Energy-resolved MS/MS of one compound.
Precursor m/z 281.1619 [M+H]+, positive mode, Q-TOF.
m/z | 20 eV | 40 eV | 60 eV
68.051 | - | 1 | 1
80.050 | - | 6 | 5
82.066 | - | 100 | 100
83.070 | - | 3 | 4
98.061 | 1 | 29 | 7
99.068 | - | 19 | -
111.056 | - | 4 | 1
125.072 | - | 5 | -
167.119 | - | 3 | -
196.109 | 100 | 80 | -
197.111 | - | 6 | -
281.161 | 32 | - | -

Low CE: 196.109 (C9H14N3O2+) most intense. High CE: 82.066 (C5H8N+) most intense.
Which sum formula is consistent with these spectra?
C13H20N4O3
Elucidated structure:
Cn1cc(OC2CN(CC(=O)NC3CC3)CC2O)cn1
